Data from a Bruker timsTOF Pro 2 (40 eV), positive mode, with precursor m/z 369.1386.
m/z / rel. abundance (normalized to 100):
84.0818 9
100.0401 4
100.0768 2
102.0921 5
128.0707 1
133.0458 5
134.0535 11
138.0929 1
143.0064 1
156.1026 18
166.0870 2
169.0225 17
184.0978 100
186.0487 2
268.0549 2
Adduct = [M+H]+
Formula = C18H22ClFN2O3
Groups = amide, alcohol, benzene ring, piperidine, aryl fluoride, aryl chloride
Smiles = O=C(CCC(=O)N1CCC(O)CC1)NC1CC1c1c(F)cccc1Cl
